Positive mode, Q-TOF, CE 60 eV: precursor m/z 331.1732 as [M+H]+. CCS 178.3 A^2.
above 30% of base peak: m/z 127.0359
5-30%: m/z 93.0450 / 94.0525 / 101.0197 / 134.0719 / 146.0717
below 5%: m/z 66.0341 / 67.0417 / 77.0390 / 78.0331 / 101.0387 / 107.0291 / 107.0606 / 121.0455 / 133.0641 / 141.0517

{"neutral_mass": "330.1656", "formula": "C18H20F2N4", "groups": "secondary amine, benzene ring, pyridine, aryl fluoride", "smiles": "CC(C)C(NCCc1nnc2ccccn12)c1ccc(F)c(F)c1"}
